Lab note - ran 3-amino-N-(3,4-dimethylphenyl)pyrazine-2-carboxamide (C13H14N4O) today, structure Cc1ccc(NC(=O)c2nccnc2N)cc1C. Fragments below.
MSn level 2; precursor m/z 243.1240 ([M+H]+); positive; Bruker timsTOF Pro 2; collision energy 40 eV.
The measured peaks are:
225.113	7 "C13H13N4+"
210.089	3 "C12H10N4+"
209.084	3 "C12H9N4+"
122.097	2 "C8H12N+"
122.036	3 "C5H4N3O+"
105.070	11 "C8H9+"
103.055	4 "C8H7+"
94.041	100 "C4H4N3+"
79.054	6
77.039	6 "C6H5+"
67.029	22
Collision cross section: 163.8
